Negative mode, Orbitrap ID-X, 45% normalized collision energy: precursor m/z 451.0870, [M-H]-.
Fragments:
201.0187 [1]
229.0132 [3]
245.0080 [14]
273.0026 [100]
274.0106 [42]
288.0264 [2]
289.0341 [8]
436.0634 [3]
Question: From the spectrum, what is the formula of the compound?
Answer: C20H20O12
Question: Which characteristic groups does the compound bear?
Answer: phenol, alcohol, methoxy, glycoside, benzene ring
Question: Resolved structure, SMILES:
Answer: COc1c(OC2OC(CO)C(O)C(O)C2O)cc(O)c2c(=O)c3c(O)ccc(O)c3oc12
